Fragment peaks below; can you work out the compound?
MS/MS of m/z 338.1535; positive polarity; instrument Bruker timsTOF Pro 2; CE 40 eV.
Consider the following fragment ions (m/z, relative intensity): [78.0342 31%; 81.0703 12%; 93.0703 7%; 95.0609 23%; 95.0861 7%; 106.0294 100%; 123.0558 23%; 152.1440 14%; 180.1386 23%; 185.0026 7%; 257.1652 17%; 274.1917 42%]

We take [M+H]+, so the intact neutral weighs 338.1535 - 1.0073 = 337.1462 Da.
Q: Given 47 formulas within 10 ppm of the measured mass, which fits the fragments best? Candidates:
C16H23N3O3S +0.6 ppm, 100%
C16H21ClFN5 -2.2 ppm, 86%
C10H24N7O2PS +3.7 ppm, 98%
C9H20FN9O2S +5.2 ppm, 93%
C16H20FN3O4 +7.2 ppm, 84%
best_formula=C16H23N3O3S ppm_error=+0.6 rdbe=7
Proposed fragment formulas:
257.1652 C16H21N2O+, loss of H3NO2S
180.1386 C11H18NO+, loss of C5H6N2O2S
152.1440 C10H18N+, loss of C6H6N2O3S
106.0294 C6H4NO+, loss of C10H20N2O2S
78.0342 C5H4N+, loss of C11H20N2O3S
Possible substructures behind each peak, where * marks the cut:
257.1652 *c1cc(C(=O)N2CCC(CC3CCCC3)C2)ccn1
180.1386 *C(=O)N1CCC(CC2CCCC2)C1
152.1440 *N1CCC(CC2CCCC2)C1
106.0294 *C(=O)c1ccnc(*)c1
We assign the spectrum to 4-[3-(cyclopentylmethyl)pyrrolidine-1-carbonyl]pyridine-2-sulfonamide, formula C16H23N3O3S, SMILES NS(=O)(=O)c1cc(C(=O)N2CCC(CC3CCCC3)C2)ccn1.
